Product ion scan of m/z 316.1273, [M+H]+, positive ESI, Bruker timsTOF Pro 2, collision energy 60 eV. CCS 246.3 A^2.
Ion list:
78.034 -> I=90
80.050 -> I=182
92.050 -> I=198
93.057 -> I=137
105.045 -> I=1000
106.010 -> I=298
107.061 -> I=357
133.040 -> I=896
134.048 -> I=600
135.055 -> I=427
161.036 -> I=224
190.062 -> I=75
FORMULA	C14H16F3N3O2
SMILES	[nH]1c(=O)[nH]c2cc(C(=O)N(CCCC)CC(F)(F)F)ccc12
NAME	N-butyl-2-oxo-N-(2,2,2-trifluoroethyl)-2,3-dihydro-1H-1,3-benzodiazole-5-carboxamide
